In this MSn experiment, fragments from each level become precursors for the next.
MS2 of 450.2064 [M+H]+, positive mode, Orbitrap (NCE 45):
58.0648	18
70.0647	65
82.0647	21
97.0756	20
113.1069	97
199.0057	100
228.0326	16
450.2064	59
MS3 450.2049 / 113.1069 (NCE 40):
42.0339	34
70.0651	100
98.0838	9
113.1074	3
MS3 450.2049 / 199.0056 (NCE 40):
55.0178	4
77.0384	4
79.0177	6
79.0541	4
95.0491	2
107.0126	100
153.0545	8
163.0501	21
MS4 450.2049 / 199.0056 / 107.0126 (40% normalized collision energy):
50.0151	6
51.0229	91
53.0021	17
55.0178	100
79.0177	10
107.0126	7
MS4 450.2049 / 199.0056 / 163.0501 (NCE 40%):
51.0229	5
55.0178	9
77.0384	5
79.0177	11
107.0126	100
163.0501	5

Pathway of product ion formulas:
C22H32N3O5S+, minus C16H19NO5S gives C6H13N2+
C22H32N3O5S+, minus C14H25N3O gives C8H7O4S+, minus C2H4O2S gives C6H3O2+
Formula: C22H31N3O5S
Smiles: CN1CCN(CC#CCOC2CCN(S(=O)(=O)c3ccc4c(c3)OCCO4)CC2)CC1
